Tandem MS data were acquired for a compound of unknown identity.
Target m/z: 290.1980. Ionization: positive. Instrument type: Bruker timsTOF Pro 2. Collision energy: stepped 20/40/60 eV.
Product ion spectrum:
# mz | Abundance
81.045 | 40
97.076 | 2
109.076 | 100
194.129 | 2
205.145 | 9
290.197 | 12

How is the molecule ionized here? [M+H]+. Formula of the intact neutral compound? C15H23N5O. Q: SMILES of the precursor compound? c1(C2OCCC2NCc2cnn(CC)c2)cnn(C)c1C. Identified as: (2R,3S)-2-(1,5-dimethyl-1H-pyrazol-4-yl)-N-[(1-ethyl-1H-pyrazol-4-yl)methyl]oxolan-3-amine.
